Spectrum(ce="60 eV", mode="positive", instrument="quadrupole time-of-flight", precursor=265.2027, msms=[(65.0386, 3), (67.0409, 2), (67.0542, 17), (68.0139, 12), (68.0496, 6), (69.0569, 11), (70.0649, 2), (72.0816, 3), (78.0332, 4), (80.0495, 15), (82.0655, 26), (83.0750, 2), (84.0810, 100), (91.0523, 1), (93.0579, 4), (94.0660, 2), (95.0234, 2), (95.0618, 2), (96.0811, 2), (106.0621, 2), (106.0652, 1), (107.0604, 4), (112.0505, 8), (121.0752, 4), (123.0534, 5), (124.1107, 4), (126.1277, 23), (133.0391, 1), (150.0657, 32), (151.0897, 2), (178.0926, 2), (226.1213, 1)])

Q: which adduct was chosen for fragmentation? [M+H]+. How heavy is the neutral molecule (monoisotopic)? 264.1950. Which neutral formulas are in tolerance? C14H24N4O (+1.6 ppm), C11H25FN4O2 (-2.8 ppm), C13H29ClN2O (-5.4 ppm); 6 CHNOPSFCl formulas within 10 ppm. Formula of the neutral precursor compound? C14H24N4O. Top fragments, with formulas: 150.0657 C7H8N3O+; 84.0810 C5H10N+; 82.0655 C5H8N+. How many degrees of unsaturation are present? 5. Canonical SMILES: CCOc1cc(NC2CCN(C(C)C)CC2)ncn1.
